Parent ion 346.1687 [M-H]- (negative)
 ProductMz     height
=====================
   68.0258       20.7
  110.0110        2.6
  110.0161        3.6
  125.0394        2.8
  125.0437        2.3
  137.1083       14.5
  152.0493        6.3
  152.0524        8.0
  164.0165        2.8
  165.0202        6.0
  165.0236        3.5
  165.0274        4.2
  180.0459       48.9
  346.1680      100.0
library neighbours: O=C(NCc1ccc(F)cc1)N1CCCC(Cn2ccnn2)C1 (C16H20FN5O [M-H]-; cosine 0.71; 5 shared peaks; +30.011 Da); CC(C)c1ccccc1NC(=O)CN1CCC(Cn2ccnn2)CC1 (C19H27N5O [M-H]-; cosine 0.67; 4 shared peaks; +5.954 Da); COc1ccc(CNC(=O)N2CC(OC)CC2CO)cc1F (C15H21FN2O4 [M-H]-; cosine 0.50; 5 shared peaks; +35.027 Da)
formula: C17H22FN5O2
groups: methoxy; urea; benzene ring; piperidine; aryl fluoride
smiles: COc1cc(F)cc(CNC(=O)N2CCCC(Cn3ccnn3)C2)c1
instrument: Bruker timsTOF Pro 2
collision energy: stepped 20/40/60 eV
ccs: 182.5
